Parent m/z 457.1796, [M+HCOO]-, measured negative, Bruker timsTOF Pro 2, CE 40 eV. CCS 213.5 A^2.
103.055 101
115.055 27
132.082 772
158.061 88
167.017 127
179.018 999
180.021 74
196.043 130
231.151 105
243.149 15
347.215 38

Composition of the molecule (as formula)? C23H28N2O3S
Precursor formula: C24H29N2O5S-
Major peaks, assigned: 347.215 C23H27N2O-, 231.151 C14H19N2O-, 196.043 C9H10NO2S-, 179.018 C9H7O2S-, 167.017 C8H7O2S-, 158.061 C10H8NO-, 132.082 C9H10N-, 103.055 C8H7-
Number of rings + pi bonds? 11
Which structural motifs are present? sulfone, urea, benzene ring
Elucidated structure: O=C(NCC1CS(=O)(=O)c2ccccc21)NC1CCCC(c2ccccc2)CC1
